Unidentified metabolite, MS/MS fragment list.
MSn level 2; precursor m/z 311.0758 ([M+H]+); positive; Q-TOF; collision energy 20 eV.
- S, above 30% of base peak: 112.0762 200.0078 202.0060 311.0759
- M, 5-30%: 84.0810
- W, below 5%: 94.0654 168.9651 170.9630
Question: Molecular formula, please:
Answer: C14H19BrN2O
Question: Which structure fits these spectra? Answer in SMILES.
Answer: C1CC(C(=O)N(C)Cc2ccccc2Br)CCN1
Question: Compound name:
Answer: N-[(2-bromophenyl)methyl]-N-methylpiperidine-4-carboxamide
